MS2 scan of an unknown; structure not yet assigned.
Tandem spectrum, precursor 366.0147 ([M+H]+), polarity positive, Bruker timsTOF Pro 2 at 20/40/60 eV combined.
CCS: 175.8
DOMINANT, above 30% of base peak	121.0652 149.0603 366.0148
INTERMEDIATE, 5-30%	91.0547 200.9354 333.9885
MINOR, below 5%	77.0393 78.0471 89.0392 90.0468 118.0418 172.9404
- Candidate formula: C16H13BrFNO3
- Best-matching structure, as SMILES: COC(=O)c1ccc(CNC(=O)c2ccc(F)cc2Br)cc1
